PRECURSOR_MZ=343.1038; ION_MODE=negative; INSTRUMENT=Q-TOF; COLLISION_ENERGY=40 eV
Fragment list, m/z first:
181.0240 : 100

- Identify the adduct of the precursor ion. [M-H]-
- What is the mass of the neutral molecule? 344.1107
- What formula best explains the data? C17H17FN4OS
- Identify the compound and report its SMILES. Cc1c(F)ccc2sc(NC(=O)N(C)CCc3ccccn3)nc12
